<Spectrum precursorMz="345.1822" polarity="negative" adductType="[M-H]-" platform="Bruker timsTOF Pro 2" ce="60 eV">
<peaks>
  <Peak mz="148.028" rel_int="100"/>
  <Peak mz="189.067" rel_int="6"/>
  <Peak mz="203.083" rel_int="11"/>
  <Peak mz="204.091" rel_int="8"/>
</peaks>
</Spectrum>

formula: C19H26N2O4
smiles: c1c(NC(=O)CC2(O)CCCC2)ccc2c1N(C)C(=O)C(C)(C)CO2
